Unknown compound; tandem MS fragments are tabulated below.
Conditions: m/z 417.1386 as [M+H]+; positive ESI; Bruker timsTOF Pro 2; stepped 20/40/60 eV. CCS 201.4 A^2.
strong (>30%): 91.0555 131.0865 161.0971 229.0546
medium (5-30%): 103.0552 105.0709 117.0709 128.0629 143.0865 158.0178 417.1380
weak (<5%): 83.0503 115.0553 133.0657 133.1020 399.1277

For [M+H]+ the neutral molecule weighs 417.1386 - 1.0073 = 416.1313.
Entry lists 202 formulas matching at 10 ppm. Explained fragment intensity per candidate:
C16H26F2O8S -0.8 ppm, 100%
C12H17FN10O6 -0.8 ppm, 100%
C22H22ClFN2O3 +2.5 ppm, 100%
No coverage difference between C22H22ClFN2O3 and C16H26F2O8S was observed; formula = C22H22ClFN2O3 (+2.5 ppm, RDBE 12).
Fragment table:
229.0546 C10H11ClFN2O+, loss of C12H12O2
158.0178 C7H6ClFN+, loss of C15H17NO3
Which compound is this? N-[1-(3-chloro-4-fluorophenyl)-2-oxopyrrolidin-3-yl]-4-phenyloxane-4-carboxamide, C22H22ClFN2O3, SMILES c1cc(F)c(Cl)cc1N1CCC(NC(=O)C2(c3ccccc3)CCOCC2)C1=O.
